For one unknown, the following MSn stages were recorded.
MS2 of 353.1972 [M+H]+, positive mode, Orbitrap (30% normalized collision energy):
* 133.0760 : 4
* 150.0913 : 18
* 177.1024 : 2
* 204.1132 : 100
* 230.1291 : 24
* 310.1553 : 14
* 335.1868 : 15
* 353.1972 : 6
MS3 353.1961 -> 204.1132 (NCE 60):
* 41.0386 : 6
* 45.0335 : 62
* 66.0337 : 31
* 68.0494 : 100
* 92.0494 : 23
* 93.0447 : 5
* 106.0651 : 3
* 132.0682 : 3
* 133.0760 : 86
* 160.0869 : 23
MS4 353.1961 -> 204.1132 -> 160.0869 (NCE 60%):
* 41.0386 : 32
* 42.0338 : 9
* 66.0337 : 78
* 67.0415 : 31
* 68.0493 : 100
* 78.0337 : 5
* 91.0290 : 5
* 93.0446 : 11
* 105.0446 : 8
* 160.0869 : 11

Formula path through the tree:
C20H25N4O2+ -(C9H11NO)-> C11H14N3O+ -(C2H4O)-> C9H10N3+
So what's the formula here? C20H24N4O2. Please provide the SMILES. COc1ccccc1N1CCN(C(=O)c2cc(C)nc(C3CC3)n2)CC1.
